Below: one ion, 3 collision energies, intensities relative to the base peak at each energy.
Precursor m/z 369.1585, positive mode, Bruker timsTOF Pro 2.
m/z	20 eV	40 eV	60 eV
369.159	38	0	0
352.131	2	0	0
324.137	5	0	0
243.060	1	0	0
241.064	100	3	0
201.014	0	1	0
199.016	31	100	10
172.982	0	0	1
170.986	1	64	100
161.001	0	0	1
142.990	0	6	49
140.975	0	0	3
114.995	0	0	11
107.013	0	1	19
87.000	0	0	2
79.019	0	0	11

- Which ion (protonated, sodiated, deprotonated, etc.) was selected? [M+H]+
- What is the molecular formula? C18H25ClN2O4
- Tentative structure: CCCOc1c(Cl)cc(C(=O)N2CCC(C)(C(N)=O)C2)cc1OCC
